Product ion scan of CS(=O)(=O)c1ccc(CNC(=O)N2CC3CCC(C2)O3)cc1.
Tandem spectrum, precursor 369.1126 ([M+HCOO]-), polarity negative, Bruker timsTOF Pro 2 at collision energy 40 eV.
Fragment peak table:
210.0236 / 100,
155.0172 / 18,
323.1068 / 9,
112.0755 / 6,
194.9988 / 3
Collision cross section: 186.9
